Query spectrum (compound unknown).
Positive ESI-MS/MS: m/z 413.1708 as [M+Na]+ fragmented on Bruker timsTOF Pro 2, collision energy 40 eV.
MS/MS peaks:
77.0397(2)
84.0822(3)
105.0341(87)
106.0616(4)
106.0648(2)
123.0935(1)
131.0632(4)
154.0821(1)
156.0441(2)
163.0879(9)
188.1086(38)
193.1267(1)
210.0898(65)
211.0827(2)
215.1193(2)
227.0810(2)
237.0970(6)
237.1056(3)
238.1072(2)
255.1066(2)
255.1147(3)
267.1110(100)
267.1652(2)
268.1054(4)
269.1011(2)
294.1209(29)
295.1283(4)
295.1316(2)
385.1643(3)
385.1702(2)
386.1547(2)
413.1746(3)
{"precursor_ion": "C21H22N6NaO2+", "formula": "C21H22N6O2", "rdbe": "14", "smiles": "CC1(C(=O)NCc2nnnn2-c2ccccc2)CCCN1C(=O)c1ccccc1", "name": "1-benzoyl-2-methyl-N-[(1-phenyl-1H-1,2,3,4-tetrazol-5-yl)methyl]pyrrolidine-2-carboxamide"}
